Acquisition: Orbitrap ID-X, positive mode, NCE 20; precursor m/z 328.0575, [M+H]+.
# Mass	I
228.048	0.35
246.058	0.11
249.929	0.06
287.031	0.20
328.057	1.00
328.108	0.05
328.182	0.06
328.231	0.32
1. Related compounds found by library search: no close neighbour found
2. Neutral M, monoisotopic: 327.0500
3. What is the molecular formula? C16H13N3OS2
4. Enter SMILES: CC1=Nn2c(nc3cc(-c4ccc(C)cc4)sc3c2=O)SC1
5. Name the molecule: 3-methyl-8-(4-methylphenyl)-2H,6H-thieno[3',2':4,5]pyrimido[2,1-b][1,3,4]thiadiazin-6-one
